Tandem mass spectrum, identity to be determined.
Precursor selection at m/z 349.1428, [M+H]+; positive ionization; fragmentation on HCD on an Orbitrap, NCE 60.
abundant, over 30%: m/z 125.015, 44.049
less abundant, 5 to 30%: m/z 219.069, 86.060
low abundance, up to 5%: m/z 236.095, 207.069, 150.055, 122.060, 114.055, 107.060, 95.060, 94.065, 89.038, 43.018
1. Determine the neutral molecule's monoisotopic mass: 348.1353
2. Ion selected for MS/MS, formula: C17H22ClN4O2+
3. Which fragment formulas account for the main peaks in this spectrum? 219.069 C12H12ClN2+; 125.015 C7H6Cl+; 114.055 C5H8NO2+; 86.060 C4H8NO+; 44.049 C2H6N+
4. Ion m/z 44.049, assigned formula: C2H6N+
5. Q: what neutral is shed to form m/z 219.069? C5H10N2O2
6. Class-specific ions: 125.015 = chlorobenzyl
7. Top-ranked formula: C17H21ClN4O2
8. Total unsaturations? 9
9. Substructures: amide, benzene ring, imidazole, aryl chloride
10. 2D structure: CC(=O)N(C)CC(=O)NCCc1cn(Cc2ccc(Cl)cc2)cn1
